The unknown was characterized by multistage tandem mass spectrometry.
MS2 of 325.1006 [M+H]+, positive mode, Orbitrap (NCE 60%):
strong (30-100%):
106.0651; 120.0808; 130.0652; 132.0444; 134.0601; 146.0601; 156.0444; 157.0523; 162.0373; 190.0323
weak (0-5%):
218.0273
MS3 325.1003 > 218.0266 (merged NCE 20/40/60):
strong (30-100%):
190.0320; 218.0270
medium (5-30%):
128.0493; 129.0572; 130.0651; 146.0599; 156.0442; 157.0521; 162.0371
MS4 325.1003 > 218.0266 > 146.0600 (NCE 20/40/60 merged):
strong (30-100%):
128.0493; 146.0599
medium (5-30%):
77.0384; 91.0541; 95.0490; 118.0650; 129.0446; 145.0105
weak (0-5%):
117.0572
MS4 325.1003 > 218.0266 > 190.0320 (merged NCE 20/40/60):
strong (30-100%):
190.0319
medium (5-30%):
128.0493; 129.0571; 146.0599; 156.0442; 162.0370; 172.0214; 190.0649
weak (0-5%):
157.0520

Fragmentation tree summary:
C18H17N2O2S+ -(C7H9N)-> C11H8NO2S+ -(C2OS)-> C9H8NO+
C18H17N2O2S+ -(C7H9N)-> C11H8NO2S+ -(CO)-> C10H8NOS+
Which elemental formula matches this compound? C18H16N2O2S
Compound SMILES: Cc1ccc(N2C(=O)CCSC23C(=O)Nc2ccccc23)cc1
